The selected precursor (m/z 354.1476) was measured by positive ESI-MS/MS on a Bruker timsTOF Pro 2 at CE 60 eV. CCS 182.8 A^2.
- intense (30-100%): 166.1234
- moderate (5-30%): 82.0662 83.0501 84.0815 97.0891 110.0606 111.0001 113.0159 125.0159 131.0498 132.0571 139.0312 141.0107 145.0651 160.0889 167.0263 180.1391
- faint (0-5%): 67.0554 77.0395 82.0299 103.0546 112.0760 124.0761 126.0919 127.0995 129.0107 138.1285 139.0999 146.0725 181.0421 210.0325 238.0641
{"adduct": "[M+H]+", "diagnostic_ions": "84.0815 = tetrahydropyridinium (piperidine type)", "formula": "C18H24ClNO4", "rdbe": "7", "smiles": "C(=O)(CC(C)(C)CC(=O)O)N1CCC(Oc2ccccc2Cl)CC1", "name": "5-[4-(2-chlorophenoxy)piperidin-1-yl]-3,3-dimethyl-5-oxopentanoic acid"}
